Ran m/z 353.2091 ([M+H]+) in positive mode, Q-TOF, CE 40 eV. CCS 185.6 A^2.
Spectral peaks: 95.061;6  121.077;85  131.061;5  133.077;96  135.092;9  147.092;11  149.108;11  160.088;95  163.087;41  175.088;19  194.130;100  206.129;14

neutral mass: 352.2012
precursor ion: C19H25N6O+
fragments: 194.130 C10H16N3O+; 163.087 C9H11N2O+; 160.088 C9H10N3+; 133.077 C8H9N2+; 121.077 C7H9N2+
formula: C19H24N6O
rdbe: 11
groups: lactam; aniline nitrogen; nitrile; pyridine; pyrazole
smiles: Cc1cc(C)c(C#N)c(NCC2CCC(=O)N(C)C2c2cnn(C)c2)n1
